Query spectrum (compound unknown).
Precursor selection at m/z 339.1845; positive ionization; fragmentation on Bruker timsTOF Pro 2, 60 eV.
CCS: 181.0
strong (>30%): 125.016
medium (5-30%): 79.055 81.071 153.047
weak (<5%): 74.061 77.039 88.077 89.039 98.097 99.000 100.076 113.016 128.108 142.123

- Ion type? [M+H]+
- Monoisotopic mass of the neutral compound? 338.1761
- Annotated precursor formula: C18H28ClN2O2+
- Peak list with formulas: 153.047 C9H10Cl+, 142.123 C8H16NO+, 125.016 C7H6Cl+, 81.071 C6H9+, 79.055 C6H7+
- Give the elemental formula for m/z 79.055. C6H7+
- The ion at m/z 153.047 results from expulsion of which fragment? C9H18N2O2
- Are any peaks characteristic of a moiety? 125.016 = chlorobenzyl, 77.039 = phenyl
- Proposed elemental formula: C18H27ClN2O2
- How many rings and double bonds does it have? 6
- What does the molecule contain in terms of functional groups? amide; alcohol; tertiary amine; benzene ring; piperidine; aryl chloride
- Suggested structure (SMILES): C(C)(C)(C(=O)NCC1CCCCN1CCO)c1cccc(Cl)c1
